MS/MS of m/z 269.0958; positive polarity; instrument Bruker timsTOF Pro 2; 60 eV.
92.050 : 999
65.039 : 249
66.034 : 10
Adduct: [M+H]+
Candidate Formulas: C12H16N2O3S (+1.3 ppm), C10H18FO5P (+3.5 ppm), C15H12F4 (+3.8 ppm), C8H16N2O8 (-8.0 ppm); 29 CHNOPSFCl formulas within 10 ppm
Formula: C12H16N2O3S
Rdbe: 6
Smiles: Cc1cccc(C(=O)N(C)C2CCS(=O)(=O)C2)n1
